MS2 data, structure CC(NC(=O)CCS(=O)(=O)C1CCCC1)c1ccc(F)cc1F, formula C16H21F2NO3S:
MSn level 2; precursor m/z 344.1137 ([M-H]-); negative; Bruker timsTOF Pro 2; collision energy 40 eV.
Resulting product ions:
mz,intensity
63.963,53
93.014,2
113.020,2
133.033,100
137.041,11
137.045,3
149.029,21
164.051,15
